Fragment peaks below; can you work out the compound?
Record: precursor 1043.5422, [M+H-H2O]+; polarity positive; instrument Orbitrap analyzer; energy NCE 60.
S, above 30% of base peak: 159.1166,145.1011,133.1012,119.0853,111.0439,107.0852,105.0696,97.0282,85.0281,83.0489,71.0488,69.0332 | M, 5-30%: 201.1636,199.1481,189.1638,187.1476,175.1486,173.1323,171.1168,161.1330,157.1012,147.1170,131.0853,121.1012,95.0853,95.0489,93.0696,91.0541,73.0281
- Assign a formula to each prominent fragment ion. 111.0439 C6H7O2+; 97.0282 C5H5O2+; 95.0489 C6H7O+; 85.0281 C4H5O2+; 83.0489 C5H7O+; 73.0281 C3H5O2+; 71.0488 C4H7O+; 69.0332 C4H5O+
- Composition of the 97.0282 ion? C5H5O2+
- Loss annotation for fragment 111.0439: C46H76O19
- Elemental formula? C52H84O22
- Compound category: Triterpenoids
- Notes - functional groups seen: ester, alcohol, glycoside
- Elucidated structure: C1CC2(C)C(=CCC3C4(C)CC(O)C(O)C(C)(CO)C4C(O)CC32C)C2CC(C)(C)CCC12C(=O)OC1OCC(O)C(O)C1OC1OC(C)C(OC2OCC(O)C(OC3OC(C)C(O)C(O)C3O)C2O)C(O)C1O
